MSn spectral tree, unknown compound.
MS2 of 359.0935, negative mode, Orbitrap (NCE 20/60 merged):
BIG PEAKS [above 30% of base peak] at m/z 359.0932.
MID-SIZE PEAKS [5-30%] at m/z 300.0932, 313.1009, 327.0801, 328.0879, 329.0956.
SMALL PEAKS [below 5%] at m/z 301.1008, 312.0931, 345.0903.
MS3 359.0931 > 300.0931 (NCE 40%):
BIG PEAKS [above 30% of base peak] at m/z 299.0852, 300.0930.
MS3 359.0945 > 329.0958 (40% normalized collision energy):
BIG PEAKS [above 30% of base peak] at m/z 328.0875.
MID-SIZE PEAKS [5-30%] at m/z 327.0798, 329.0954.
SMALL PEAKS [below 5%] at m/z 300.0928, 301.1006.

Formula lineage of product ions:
C20H12FN4O2- -(CHNO2)-> C19H11FN3-
C20H12FN4O2- -(NO)-> C20H12FN3O-
ADDUCT	[M-H]-
FORMULA	C20H13FN4O2
SMILES	O=[N+]([O-])c1ccc(-c2nc(-c3ccc(F)cc3)c(-c3ccncc3)[nH]2)cc1
